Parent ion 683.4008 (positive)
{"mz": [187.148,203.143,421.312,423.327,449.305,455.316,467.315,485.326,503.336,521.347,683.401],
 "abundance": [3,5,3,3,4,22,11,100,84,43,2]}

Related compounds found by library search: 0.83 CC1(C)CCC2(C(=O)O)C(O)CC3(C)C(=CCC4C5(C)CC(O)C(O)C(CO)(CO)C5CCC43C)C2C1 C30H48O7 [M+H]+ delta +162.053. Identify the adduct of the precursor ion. [M+H]+. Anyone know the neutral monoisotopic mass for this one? 682.3928. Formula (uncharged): C36H58O12. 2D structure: CC1(C)CCC2(C(=O)O)C(O)CC3(C)C(=CCC4C5(C)CC(O)C(OC6OC(CO)C(O)C(O)C6O)C(CO)(CO)C5CCC43C)C2C1. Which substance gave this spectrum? 3-O-beta-D-Glucopyranosylplatycodigenin. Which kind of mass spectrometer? Orbitrap ID-X. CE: NCE 15.
